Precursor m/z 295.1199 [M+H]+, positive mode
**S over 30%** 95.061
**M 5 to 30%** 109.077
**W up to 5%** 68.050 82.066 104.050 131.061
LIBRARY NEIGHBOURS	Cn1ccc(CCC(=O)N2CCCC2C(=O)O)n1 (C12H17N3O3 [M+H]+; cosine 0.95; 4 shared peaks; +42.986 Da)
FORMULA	C16H14N4O2
FRAGMENTS	109.077 C6H9N2+, 95.061 C5H7N2+
SMILES	c1(-c2cc3ccccc3o2)noc(CCc2cnn(C)c2)n1
NAME	3-(1-benzofuran-2-yl)-5-[2-(1-methyl-1H-pyrazol-4-yl)ethyl]-1,2,4-oxadiazole
INSTRUMENT	Bruker timsTOF Pro 2
COLLISION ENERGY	40 eV
CCS	175.9
